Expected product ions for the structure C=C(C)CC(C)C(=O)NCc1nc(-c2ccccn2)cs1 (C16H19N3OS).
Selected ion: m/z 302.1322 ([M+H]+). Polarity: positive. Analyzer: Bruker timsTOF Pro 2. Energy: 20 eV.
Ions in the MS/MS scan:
83.0855  148 "C6H11+" | 175.0329  452 "C9H7N2S+" | 177.0303  26 |
192.0596  1000 "C9H10N3S+" | 302.1325  721 "C16H20N3OS+"
Collision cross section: 172.3
